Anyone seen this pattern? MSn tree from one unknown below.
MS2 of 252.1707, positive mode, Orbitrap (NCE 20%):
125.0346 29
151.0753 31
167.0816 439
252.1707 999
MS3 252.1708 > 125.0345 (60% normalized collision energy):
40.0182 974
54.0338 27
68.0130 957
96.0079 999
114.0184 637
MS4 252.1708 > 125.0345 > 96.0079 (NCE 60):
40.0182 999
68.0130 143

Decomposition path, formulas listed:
C13H22N3O2+ -(C8H17N)-> C5H5N2O2+ -(CH3N)-> C4H2NO2+
ADDUCT: [M+H]+
FORMULA: C13H21N3O2
SMILES: CC(CNC(=O)c1cocn1)CN1CCCCC1
